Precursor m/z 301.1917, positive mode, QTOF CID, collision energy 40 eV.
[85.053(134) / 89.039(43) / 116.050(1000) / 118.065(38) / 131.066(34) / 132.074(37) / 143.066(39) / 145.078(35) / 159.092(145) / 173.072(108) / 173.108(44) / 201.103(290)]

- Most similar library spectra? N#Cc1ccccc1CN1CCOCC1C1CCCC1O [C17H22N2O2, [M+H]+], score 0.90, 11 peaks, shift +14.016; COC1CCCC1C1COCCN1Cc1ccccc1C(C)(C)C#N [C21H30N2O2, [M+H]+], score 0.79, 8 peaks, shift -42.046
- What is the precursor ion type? [M+H]+
- Which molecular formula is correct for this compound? C18H24N2O2
- Which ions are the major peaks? 201.103 C12H13N2O+; 159.092 C10H11N2+; 116.050 C8H6N+
- Functional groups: methoxy, tertiary amine, nitrile, benzene ring, morpholine
- Give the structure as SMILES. COC1CCCC1C1COCCN1Cc1ccccc1C#N
